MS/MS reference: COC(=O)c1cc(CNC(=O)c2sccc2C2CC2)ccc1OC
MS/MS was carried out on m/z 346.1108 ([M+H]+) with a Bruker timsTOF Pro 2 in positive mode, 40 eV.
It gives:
Intense (over 30%): 179.0713 [C10H11O3+]
Moderate (5 to 30%): 133.0294 [C8H5O2+] 149.0604 [C9H9O2+]
Faint (up to 5%): 91.0553 [C7H7+] 105.0349 [C7H5O+] 119.0501 [C8H7O+] 123.0275 [C7H7S+] 151.0217 [C8H7OS+]
